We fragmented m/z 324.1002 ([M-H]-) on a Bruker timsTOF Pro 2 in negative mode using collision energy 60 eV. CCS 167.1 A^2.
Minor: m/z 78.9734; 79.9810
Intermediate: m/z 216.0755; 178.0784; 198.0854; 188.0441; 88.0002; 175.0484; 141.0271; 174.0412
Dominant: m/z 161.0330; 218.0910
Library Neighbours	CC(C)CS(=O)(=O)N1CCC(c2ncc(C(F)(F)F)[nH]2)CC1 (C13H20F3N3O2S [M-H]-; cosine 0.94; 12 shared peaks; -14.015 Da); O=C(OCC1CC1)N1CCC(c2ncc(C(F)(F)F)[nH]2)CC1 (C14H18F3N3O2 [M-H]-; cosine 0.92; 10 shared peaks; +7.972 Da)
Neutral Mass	325.1072
Formula	C12H18F3N3O2S
Name	1-(propane-1-sulfonyl)-4-[4-(trifluoromethyl)-1H-imidazol-2-yl]piperidine
Smiles	CCCS(=O)(=O)N1CCC(c2nc(C(F)(F)F)c[nH]2)CC1
